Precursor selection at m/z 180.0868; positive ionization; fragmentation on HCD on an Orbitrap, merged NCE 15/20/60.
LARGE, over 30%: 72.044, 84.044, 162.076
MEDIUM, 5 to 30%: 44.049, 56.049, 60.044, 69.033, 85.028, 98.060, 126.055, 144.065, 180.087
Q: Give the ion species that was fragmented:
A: [M+H]+
Q: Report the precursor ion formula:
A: C6H14NO5+
Q: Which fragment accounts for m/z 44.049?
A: C2H6N+
Q: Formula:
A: C6H13NO5
Q: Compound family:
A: Carbohydrates and carbohydrate conjugates
Q: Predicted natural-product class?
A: Carbohydrates > Aminosugars and aminoglycosides > Aminosugars
Q: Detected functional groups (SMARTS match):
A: aldehyde; alcohol; primary amine
Q: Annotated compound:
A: (2R,3R,4S,5R)-2-amino-3,4,5,6-tetrahydroxyhexanal
Q: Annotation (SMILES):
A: NC(C=O)C(O)C(O)C(O)CO
